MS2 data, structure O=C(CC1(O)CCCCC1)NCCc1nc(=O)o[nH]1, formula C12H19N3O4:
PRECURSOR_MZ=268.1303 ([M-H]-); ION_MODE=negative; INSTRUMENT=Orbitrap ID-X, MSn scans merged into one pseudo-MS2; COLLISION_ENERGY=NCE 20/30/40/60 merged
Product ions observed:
[41.9983,86] [CNO-],[55.0299,5] [C2H3N2-],[98.0359,2] [C3H4N3O-],[99.0199,3] [C3H3N2O2-],[111.0198,6] [C4H3N2O2-],[126.0671,7] [C5H8N3O-],[128.0464,95] [C4H6N3O2-],[170.0568,50] [C6H8N3O3-],[268.1299,100] [C12H18N3O4-]
